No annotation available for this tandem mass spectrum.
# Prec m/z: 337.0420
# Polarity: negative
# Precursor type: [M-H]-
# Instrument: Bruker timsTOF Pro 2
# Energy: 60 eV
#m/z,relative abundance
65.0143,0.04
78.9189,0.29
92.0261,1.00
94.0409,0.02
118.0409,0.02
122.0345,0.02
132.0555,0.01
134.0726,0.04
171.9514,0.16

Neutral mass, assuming [M-H]-: 337.0420 + 1.0073 = 338.0493 Da.
Elemental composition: C12H15BrN6O, +0.6 ppm, RDBE 8.
The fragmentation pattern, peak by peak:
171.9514 C4H3BrN3-, loss of C8H11N3O
134.0726 C7H8N3-, loss of C5H6BrN3O
92.0261 C4H2N3-, loss of C8H12BrN3O
78.9189 Br-, loss of C12H14N6O; bromide
65.0143 C3HN2-, loss of C9H13BrN4O
These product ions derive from OC1CC(c2nnc[nH]2)CC1CNc1ncncc1Br, molecular formula C12H15BrN6O.
